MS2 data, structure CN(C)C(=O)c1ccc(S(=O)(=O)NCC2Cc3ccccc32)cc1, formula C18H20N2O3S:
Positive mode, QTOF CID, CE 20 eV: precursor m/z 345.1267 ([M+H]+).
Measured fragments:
STRONG at m/z 148.0765 [C9H10NO+]	212.0383 [C9H10NO3S+]	345.1278 [C18H21N2O3S+].
MEDIUM at m/z 117.0708 [C9H9+]	120.0813 [C8H10N+]	132.0816 [C9H10N+]	133.0892 [C9H11N+]	229.0654	241.0650.
WEAK at m/z 91.0553 [C7H7+]	117.0582 [C8H7N+]	300.0693 [C16H14NO3S+].
